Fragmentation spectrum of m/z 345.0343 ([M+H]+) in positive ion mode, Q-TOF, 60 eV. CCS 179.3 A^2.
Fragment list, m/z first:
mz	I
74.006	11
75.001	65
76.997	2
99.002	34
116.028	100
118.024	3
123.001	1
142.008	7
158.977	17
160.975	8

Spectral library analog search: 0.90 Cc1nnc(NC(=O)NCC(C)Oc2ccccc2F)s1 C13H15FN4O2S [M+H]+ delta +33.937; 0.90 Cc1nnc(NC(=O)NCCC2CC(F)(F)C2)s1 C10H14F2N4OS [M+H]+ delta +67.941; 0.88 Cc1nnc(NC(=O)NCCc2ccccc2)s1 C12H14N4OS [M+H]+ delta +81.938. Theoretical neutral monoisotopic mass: 344.0265. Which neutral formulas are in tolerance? C13H14Cl2N4OS (+1.4 ppm), C19H8F4S (-3.7 ppm), C19H8N2O3S (+4.2 ppm), C12H8F3N4O3P (-4.6 ppm), C13H10ClF5O3 (+9.2 ppm); 139 CHNOPSFCl formulas within 10 ppm. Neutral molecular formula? C13H14Cl2N4OS. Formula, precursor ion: C13H15Cl2N4OS+. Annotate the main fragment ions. 142.008 C4H4N3OS+, 116.028 C3H6N3S+, 99.002 C3H3N2S+. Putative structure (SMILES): c1cc(C(C)(C)NC(=O)Nc2nnc(C)s2)cc(Cl)c1Cl.
